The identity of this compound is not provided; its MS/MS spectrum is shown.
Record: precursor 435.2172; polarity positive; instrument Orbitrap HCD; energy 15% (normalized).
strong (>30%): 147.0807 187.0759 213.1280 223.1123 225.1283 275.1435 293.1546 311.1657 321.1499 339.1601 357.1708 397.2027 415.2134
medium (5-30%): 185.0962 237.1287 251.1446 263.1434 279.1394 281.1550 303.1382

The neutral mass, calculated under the [M+H]+ assumption, is 435.2172 - 1.0073 = 434.2099 Da.
5 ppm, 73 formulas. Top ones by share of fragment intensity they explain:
C20H30N6O3S -0.2 ppm, 91%
C11H32FN10O3PS -0.5 ppm, 90%
C20H36ClN2O4P -0.5 ppm, 90%
C24H31FO6 -1.3 ppm, 91%
C17H31FN6O4S -2.8 ppm, 91%
Rather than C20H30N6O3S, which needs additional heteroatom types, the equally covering C24H31FO6 is selected (-1.3 ppm, RDBE 9).
MS2 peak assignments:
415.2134 C24H31O6+, loss of hydrogen fluoride (FH)
397.2027 C21H30FO6+, loss of C3H2
339.1601 C18H24FO5+, loss of C6H8O
321.1499 C18H22FO4+, loss of C6H10O2
311.1657 C17H24FO4+, loss of C7H8O2
293.1546 C17H22FO3+, loss of C7H10O3
225.1283 C13H18FO2+, loss of C11H14O4
213.1280 C12H18FO2+, loss of C12H14O4
147.0807 C10H11O+, loss of C14H21FO5
What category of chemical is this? Steroids and steroid derivatives / Hydroxysteroids
The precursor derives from Triamcinolone acetonide (C24H31FO6), SMILES CC1(C)OC2CC3C4CCC5=CC(=O)C=CC5(C)C4(F)C(O)CC3(C)C2(C(=O)CO)O1.
